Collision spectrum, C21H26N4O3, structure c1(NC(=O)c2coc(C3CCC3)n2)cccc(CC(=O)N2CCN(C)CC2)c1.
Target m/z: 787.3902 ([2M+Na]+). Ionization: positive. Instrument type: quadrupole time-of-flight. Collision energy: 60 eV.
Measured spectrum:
[405.1895,100.0] C21H26N4NaO3+
CCS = 275.8
